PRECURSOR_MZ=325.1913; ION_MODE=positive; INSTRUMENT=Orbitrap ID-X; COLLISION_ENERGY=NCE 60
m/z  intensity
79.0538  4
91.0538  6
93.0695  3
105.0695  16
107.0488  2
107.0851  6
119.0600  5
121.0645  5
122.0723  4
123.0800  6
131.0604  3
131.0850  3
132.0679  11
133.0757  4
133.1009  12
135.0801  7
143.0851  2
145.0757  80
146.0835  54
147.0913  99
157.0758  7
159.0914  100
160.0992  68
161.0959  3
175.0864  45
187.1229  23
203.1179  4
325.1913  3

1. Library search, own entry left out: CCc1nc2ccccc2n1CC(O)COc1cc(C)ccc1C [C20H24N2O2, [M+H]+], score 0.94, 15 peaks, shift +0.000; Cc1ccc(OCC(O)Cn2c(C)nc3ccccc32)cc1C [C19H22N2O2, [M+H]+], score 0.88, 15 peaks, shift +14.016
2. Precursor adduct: [M+H]+
3. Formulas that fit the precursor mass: C12H26ClFN6O (-0.1 ppm), C20H24N2O2 (+0.8 ppm), C13H24N8S (-1.4 ppm), C15H27F3N2S (-2.1 ppm); 15 CHNOPSFCl formulas within 5 ppm
4. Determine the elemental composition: C20H24N2O2
5. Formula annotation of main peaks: 160.0992 C10H12N2+, 159.0914 C10H11N2+, 147.0913 C9H11N2+, 146.0835 C9H10N2+, 145.0757 C9H9N2+
6. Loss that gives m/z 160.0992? C10H13O2
7. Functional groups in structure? alcohol, benzene ring, imidazole
8. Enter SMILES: CCc1nc2ccccc2n1CC(O)COc1ccc(C)c(C)c1
